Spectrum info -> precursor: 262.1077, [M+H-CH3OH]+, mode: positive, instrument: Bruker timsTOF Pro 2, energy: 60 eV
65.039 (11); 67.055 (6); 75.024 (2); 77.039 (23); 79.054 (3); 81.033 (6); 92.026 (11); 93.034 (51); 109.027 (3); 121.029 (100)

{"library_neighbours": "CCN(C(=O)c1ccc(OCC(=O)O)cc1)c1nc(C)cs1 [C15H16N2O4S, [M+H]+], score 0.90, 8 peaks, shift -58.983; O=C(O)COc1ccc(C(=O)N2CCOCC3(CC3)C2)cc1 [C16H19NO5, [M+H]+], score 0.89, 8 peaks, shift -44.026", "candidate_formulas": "C15H19NO5 (+1.1 ppm), C10H19F4NO4 (+5.5 ppm), C13H24FNOS2 (-5.8 ppm); 22 CHNOPSFCl formulas within 10 ppm", "formula": "C15H19NO5", "fragments": "121.029 C7H5O2+, 93.034 C6H5O+, 77.039 C6H5+", "diagnostic_ions": "77.039 = phenyl", "smiles": "COC1CCCC1NC(=O)c1ccc(OCC(=O)O)cc1"}
